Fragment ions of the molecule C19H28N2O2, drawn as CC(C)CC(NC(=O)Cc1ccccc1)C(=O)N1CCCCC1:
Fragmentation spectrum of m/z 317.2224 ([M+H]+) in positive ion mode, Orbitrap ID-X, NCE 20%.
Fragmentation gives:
**big peaks, > 30 %** 86.0963 [C5H12N+]
**mid-size peaks, 5–30 %** 204.1382 [C13H18NO+],232.1332 [C14H18NO2+]
